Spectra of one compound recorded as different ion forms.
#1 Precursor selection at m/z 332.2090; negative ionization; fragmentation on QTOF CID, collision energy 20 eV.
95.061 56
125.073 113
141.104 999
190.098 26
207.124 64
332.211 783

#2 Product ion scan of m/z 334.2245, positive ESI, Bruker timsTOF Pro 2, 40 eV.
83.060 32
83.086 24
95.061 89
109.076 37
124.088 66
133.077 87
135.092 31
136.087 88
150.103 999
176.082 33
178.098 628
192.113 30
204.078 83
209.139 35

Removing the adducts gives 333.2163 from 332.2090 as [M-H]-, 333.2172 from 334.2245 as [M+H]+.
Deduce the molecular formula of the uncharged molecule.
C17H27N5O2
Major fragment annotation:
from the [M-H]- precursor, 207.124 C10H15N4O-, 141.104 C7H13N2O-, 125.073 C6H9N2O-, 95.061 C5H7N2-
Molecular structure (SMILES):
CN1C(=O)CCC(NC(=O)NC2CCCCC2)C1c1ccnn1C
Annotated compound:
1-cyclohexyl-3-[(2R,3R)-1-methyl-2-(1-methyl-1H-pyrazol-5-yl)-6-oxopiperidin-3-yl]urea
